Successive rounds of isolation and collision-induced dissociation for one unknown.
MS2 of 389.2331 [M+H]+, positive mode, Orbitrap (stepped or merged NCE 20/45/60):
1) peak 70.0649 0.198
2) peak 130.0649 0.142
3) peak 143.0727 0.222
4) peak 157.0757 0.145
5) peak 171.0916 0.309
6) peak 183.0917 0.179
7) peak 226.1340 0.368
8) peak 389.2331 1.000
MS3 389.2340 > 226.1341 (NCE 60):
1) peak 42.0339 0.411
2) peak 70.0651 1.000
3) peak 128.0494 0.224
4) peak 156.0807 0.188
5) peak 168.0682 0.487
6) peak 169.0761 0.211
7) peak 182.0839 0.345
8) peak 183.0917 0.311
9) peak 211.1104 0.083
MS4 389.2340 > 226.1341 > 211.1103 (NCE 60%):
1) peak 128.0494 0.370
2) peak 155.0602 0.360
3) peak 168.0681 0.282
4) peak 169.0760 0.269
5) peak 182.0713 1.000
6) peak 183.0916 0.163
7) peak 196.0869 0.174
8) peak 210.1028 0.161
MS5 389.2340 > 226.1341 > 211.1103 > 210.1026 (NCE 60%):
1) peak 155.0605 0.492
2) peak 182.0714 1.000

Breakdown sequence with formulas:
C24H29N4O+ -(C10H13NO)-> C14H16N3+ -(CH3)-> C13H13N3+ -(H)-> C13H12N3+
1. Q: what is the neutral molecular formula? C24H28N4O
2. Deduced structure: n1ccc(N2CCN(CC(=O)Nc3c(C)cc(C)cc3C)CC2)c2ccccc12
